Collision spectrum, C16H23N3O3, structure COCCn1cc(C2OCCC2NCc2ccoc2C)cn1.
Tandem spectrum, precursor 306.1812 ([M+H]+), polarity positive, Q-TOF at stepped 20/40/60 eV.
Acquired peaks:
306.182; 18 (C16H24N3O3+) | 288.171; 2 (C16H22N3O2+) | 233.128; 3 | 224.140; 2 (C11H18N3O2+) | 221.129; 7 | 212.140; 24 (C10H18N3O2+) | 182.129; 3 (C9H16N3O+) | 139.087; 12 (C7H11N2O+) | 95.049; 100 (C6H7O+) | 81.045; 2 (C4H5N2+)
CCS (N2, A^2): 170.8
